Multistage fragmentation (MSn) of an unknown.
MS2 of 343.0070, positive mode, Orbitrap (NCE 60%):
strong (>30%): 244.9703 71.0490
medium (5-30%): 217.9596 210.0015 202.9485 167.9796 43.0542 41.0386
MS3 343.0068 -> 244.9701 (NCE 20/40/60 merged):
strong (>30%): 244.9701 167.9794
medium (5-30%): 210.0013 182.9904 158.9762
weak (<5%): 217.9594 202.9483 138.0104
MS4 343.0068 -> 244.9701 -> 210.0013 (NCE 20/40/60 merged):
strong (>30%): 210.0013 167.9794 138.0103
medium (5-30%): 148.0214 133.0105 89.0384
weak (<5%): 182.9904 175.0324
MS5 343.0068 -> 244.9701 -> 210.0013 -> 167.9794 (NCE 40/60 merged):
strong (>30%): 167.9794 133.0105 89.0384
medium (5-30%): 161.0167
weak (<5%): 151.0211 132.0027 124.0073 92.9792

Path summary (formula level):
C14H13Cl2N2O2S+ -(C5H6O2)-> C9H7Cl2N2S+ -(Cl)-> C9H7ClN2S+ -(CH2N2)-> C8H5ClS+
ADDUCT: [M+H]+
FORMULA: C14H12Cl2N2O2S
SMILES: O=C(Nc1nc(-c2ccc(Cl)cc2Cl)cs1)C1CCCO1
